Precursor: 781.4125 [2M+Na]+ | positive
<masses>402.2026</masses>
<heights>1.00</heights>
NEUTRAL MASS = 379.2121
FORMULA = C20H25N7O
INSTRUMENT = Bruker timsTOF Pro 2
COLLISION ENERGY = 40 eV
CCS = 275.3
